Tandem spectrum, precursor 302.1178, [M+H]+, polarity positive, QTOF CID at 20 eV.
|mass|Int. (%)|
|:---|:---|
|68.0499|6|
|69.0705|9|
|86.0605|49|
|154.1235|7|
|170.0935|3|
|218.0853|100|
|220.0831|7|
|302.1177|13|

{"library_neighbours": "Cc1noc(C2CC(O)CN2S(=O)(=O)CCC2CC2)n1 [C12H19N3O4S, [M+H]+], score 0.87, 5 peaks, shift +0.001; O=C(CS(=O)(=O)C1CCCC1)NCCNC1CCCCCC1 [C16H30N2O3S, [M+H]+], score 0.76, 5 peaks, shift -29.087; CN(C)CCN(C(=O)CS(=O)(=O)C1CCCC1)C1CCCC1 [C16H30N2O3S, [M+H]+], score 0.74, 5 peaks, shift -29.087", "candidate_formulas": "C14H21Cl2N3 (-2.4 ppm), C12H19N3O4S (+3.0 ppm), C10H21F2N3OS2 (+3.7 ppm), C12H22ClF2NOS (+8.8 ppm), C16H11N7 (+9.7 ppm); 41 CHNOPSFCl formulas within 10 ppm", "formula": "C12H19N3O4S", "precursor_ion": "C12H20N3O4S+", "name": "(3S,5R)-1-cyclobutylmethanesulfonyl-5-(3-methyl-1,2,4-oxadiazol-5-yl)pyrrolidin-3-ol", "smiles": "Cc1noc(C2CC(O)CN2S(=O)(=O)CC2CCC2)n1"}
